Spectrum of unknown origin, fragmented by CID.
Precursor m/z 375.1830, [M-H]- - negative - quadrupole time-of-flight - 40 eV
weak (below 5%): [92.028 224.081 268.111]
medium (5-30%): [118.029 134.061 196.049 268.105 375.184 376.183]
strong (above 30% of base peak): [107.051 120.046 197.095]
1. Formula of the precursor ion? C22H23N4O2-
2. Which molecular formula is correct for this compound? C22H24N4O2
3. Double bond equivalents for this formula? 13
4. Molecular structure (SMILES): C(=O)(Nc1c2c(nn1-c1ccccc1)CCC2)N(C)Cc1ccc(OC)cc1
